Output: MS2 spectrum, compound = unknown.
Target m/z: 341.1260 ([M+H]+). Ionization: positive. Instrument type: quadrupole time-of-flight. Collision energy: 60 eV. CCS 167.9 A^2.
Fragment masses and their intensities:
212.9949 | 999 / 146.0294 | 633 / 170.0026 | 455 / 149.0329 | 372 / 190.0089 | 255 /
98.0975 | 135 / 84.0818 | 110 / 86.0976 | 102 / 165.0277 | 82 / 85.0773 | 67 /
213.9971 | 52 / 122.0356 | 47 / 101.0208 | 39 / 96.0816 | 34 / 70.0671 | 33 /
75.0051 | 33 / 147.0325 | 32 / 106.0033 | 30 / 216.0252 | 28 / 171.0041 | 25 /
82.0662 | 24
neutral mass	340.1181
precursor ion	C12H20F3N4O2S+
fragments	212.9949 C5H4F3N2O2S+, 190.0089 C5H5FN3O2S+, 170.0026 C5H4N3O2S+, 149.0329 C5H4F3N2+, 98.0975 C6H12N+, 86.0976 C5H12N+, 85.0773 C4H9N2+, 84.0818 C5H10N+
formula	C12H19F3N4O2S
rdbe	4
groups	tertiary amine, sulfonamide, piperazine, pyrazole, trifluoromethyl
smiles	CN1CCN(S(=O)(=O)c2cn(C)nc2C(F)(F)F)C(C)(C)C1
